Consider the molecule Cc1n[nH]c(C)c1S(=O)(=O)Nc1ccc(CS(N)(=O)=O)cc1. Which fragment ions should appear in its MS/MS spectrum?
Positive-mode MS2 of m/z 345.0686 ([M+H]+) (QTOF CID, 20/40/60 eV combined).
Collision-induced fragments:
Peak	Peak m/z	Height (%)
1	106.066	100
2	264.081	99
3	159.023	35
4	96.069	8
5	266.078	7
6	77.039	4
7	95.061	4
8	345.069	4
9	79.055	2
Ion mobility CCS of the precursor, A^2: 164.4
